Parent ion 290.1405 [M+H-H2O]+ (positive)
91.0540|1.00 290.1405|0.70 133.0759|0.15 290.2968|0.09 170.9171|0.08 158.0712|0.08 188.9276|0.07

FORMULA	C17H17N5O
FRAGMENTS	158.0712 C9H8N3+; 91.0540 C7H7+
SMILES	Nc1nc(NCc2ccccc2)nc(-c2ccccc2CO)n1
NAME	Ogerin
INSTRUMENT	Orbitrap ID-X
COLLISION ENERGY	stepped or merged NCE 20/45/60
